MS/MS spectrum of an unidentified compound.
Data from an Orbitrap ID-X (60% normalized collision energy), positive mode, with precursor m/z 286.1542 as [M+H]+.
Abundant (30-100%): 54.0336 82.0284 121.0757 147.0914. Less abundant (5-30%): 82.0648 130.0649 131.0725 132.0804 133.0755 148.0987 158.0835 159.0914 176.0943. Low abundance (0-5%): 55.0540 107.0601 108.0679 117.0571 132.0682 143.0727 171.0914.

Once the [M+H]+ adduct is accounted for, M = 286.1542 - 1.0073 = 285.1469 Da.
Within 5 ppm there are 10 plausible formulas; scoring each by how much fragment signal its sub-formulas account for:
C11H20ClN7 +0.2 ppm, 81%
C11H19F4N3O +1.7 ppm, 27%
C9H16FN9O +2.6 ppm, 100%
C16H19N3O2 -2.8 ppm, 100%
C7H21FN7O2P -3.2 ppm, 67%
Rather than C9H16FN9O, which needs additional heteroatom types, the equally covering C16H19N3O2 is selected (-2.8 ppm, RDBE 9).
Product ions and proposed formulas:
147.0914 C9H11N2+, loss of C7H9NO2
132.0804 C9H10N+, loss of C7H10N2O2
121.0757 C7H9N2+, loss of C9H11NO2
82.0284 C4H4NO+, loss of C12H16N2O
54.0336 C3H4N+, loss of C13H16N2O2
Which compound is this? 7-{[(3-ethyl-1,2-oxazol-4-yl)methyl]amino}-2,3,4,5-tetrahydro-1H-1-benzazepin-2-one, C16H19N3O2, SMILES CCc1nocc1CNc1ccc2c(c1)CCCC(=O)N2.
